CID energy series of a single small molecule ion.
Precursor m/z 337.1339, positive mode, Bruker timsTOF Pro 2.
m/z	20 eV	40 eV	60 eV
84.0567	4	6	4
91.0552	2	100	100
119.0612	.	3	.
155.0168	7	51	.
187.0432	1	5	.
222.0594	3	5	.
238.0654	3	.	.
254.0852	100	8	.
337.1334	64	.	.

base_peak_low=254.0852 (C12H16NO3S+); base_peak_high=91.0552 (C7H7+)
Precursor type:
[M+H]+
Which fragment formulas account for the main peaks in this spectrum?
254.0852 C12H16NO3S+; 155.0168 C7H7O2S+; 91.0552 C7H7+
State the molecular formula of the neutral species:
C15H20N4O3S
Canonical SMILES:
COC1CC(c2nncn2C)N(S(=O)(=O)c2ccc(C)cc2)C1
Assigned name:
3-[(2S,4R)-4-methoxy-1-(4-methylbenzenesulfonyl)pyrrolidin-2-yl]-4-methyl-4H-1,2,4-triazole
